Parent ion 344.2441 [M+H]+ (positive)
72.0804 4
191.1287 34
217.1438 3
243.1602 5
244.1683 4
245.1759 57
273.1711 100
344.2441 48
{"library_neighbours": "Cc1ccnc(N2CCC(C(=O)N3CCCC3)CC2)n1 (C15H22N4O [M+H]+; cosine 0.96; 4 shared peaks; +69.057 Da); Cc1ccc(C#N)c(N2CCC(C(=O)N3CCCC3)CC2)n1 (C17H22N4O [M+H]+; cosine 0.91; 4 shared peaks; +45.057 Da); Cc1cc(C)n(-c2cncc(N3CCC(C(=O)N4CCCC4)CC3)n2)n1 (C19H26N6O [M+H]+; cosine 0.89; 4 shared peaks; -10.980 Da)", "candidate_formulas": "C19H29N5O (-1.1 ppm), C11H31ClFN9 (-2.0 ppm), C14H29F4N5 (+2.7 ppm), C18H33NO5 (+2.8 ppm), C16H30FN5O2 (-4.5 ppm); 6 CHNOPSFCl formulas within 5 ppm", "formula": "C19H29N5O", "fragments": "273.1711 C15H21N4O+, 245.1759 C14H21N4+, 243.1602 C14H19N4+, 191.1287 C10H15N4+, 72.0804 C4H10N+", "smiles": "c1c(N2CCCCC2)ncnc1N1CCC(C(=O)N2CCCC2)CC1", "instrument": "Orbitrap ID-X", "collision_energy": "NCE 45"}
